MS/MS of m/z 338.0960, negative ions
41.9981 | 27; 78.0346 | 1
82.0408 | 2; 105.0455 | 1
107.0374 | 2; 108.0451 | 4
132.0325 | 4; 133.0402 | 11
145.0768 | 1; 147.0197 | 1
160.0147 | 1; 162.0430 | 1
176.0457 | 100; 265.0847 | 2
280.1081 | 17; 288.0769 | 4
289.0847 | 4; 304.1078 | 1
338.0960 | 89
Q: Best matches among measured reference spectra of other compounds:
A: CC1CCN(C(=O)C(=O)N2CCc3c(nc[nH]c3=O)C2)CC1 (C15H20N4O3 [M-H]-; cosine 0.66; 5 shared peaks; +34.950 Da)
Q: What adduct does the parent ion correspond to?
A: [M-H]-
Q: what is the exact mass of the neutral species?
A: 339.1041
Q: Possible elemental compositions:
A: C10H21N5O4S2 (-0.6 ppm), C8H21ClF2N5O3P (-1.7 ppm), C18H17N3O2S (-2.6 ppm), C12H22ClN3O4S (+3.9 ppm), C11H17N9S2 (-4.6 ppm); 39 CHNOPSFCl formulas within 5 ppm
Q: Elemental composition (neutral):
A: C18H17N3O2S
Q: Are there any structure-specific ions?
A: 41.9981 = cyanate
Q: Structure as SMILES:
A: c1(=O)ccc(C(=O)Nc2nc(-c3ccc(C)cc3)c(C)s2)cn1C
Q: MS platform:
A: Orbitrap ID-X, MSn scans merged into one pseudo-MS2
Q: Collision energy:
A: NCE 20/40/45/60 merged
